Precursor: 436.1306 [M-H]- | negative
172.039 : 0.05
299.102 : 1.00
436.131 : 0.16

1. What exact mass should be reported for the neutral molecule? 437.1387
2. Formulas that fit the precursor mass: C21H22F3N3O2S (-1.4 ppm), C15H25Cl2F4N5O (+1.5 ppm), C12H24F4N7O2PS (-1.6 ppm), C23H20FN3O5 (-1.9 ppm), C19H21F6N3S (+4.2 ppm); 110 CHNOPSFCl formulas within 5 ppm
3. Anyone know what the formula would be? C23H20FN3O5
4. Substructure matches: amide; benzene ring; furan; pyrimidine; aryl fluoride
5. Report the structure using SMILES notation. O=C(Cn1c(=O)n(-c2ccc(F)cc2)c(=O)c2oc3ccccc3c21)NCC1CCCO1
6. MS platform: Orbitrap ID-X
7. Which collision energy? 20% (normalized)
